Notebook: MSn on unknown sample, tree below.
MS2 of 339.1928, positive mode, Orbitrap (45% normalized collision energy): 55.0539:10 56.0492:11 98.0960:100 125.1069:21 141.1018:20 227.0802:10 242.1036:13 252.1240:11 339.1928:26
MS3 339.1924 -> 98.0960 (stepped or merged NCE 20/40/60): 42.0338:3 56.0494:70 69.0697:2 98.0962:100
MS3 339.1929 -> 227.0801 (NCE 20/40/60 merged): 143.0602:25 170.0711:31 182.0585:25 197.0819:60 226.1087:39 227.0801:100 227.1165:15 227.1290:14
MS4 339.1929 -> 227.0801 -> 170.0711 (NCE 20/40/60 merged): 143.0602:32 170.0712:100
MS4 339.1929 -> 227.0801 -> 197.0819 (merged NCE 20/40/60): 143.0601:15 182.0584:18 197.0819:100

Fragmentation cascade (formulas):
C18H23N6O+ -(C12H11N5O)-> C6H12N+
C18H23N6O+ -(C7H14N)-> C11H9N5O+ -(NO)-> C11H9N4+
Adduct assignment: [M+H]+. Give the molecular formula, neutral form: C18H22N6O. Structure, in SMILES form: Cc1cccc(Nc2nc3nonc3nc2N2CCC(C)CC2)c1C.
